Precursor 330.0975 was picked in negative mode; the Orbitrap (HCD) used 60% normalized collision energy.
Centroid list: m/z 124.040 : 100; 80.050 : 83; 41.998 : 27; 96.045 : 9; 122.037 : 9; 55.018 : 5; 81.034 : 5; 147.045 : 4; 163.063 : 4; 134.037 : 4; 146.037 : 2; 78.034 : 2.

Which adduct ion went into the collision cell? [M-H]-
If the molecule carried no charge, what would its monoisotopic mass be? 331.1056
Identify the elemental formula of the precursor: C17H16NO6-
Fragment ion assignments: 124.040 C6H6NO2-; 80.050 C5H6N-; 41.998 CNO-
Give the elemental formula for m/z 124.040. C6H6NO2-
Which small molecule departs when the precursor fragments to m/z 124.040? C11H10O4
Notable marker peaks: 41.998 = cyanate
Provide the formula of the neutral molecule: C17H17NO6
Degree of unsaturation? 10
functional_groups: carboxylic acid, amide, methoxy, benzene ring, furan
What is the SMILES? COc1cccc2c1OCC(NC(=O)c1cc(C)c(C(=O)O)o1)C2
